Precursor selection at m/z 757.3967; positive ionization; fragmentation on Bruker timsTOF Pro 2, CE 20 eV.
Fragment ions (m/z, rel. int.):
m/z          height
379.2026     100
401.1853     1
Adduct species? [2M+H]+. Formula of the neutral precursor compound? C23H26N2O3.
